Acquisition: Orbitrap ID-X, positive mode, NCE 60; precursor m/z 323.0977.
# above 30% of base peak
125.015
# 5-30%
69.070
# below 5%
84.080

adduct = [M+H]+
formula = C16H19ClN2OS
fragments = 125.015 C7H6Cl+, 69.070 C5H9+
diagnostic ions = 125.015 = chlorobenzyl
smiles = O=C(C1CCCC1)N1CCN=C1SCc1ccc(Cl)cc1
